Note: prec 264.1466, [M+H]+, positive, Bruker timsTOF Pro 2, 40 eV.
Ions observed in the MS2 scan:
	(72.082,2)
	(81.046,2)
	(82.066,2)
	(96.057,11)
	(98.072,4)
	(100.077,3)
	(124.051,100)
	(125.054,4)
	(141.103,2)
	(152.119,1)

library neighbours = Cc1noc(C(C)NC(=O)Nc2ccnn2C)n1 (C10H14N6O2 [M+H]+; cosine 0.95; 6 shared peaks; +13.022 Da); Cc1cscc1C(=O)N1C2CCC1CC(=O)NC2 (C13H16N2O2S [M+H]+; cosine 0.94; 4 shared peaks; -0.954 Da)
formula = C12H17N5O2
groups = urea; pyrazole
smiles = Cc1cc(NC(=O)Nc2c(C)noc2C(C)C)[nH]n1
